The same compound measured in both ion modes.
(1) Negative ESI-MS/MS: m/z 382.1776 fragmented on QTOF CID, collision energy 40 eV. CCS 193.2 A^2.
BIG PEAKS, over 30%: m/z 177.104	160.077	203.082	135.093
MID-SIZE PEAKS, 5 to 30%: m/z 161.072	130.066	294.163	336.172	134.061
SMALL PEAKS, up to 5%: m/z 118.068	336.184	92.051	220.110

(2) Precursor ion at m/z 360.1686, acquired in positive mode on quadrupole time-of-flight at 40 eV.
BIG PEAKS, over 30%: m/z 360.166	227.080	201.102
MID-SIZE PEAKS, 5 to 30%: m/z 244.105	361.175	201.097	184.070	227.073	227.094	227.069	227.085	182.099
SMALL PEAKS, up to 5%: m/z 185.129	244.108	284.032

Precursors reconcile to 337.1794 from 382.1776 as [M+HCOO]-; 337.1794 from 360.1686 as [M+Na]+.
- Candidate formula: C20H23N3O2
- Dominant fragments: from the [M+Na]+ precursor, 244.108 C13H14N3O2+, 244.105 C11H15N3NaO2+, 227.080 C11H12N2NaO2+, 201.102 C12H13N2O+
- Which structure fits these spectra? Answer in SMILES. c1c(NC(C)=O)cccc1C(C)NC(=O)NC1CCc2ccccc21
